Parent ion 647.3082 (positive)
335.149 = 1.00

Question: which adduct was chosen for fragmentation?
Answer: [2M+Na]+
Question: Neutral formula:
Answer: C17H20N4O2
Question: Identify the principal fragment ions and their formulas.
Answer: 335.149 C17H20N4NaO2+
Question: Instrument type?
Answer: Bruker timsTOF Pro 2
Question: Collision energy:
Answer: 20 eV
Question: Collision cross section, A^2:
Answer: 253.3
